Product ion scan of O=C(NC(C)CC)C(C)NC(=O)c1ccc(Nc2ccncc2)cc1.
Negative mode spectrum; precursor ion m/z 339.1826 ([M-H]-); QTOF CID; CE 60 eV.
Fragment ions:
87.058 3 = C3H7N2O-
92.050 4 = C6H6N-
93.046 18 = C5H5N2-
117.047 3 = C7H5N2-
142.067 3
143.119 11 = C7H15N2O-
167.062 84 = C11H7N2-
168.070 93 = C11H8N2-
169.077 100 = C11H9N2-
192.056 31 = C12H6N3-
194.073 64 = C12H8N3-
195.056 4 = C12H7N2O-
195.092 13
212.082 2 = C12H10N3O-
238.099 3 = C14H12N3O-
